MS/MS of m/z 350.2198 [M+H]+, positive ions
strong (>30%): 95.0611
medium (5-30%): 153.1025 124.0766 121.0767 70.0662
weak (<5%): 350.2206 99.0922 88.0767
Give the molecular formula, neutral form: C17H27N5O3. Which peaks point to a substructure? 70.0662 = pyrrolinium (proline/pyrrolidine immonium). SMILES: COCCN(Cc1ccnn1C)C(=O)C1CC(=O)N(C2CN(C)C2)C1. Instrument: Bruker timsTOF Pro 2. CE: 40 eV. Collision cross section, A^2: 181.2.
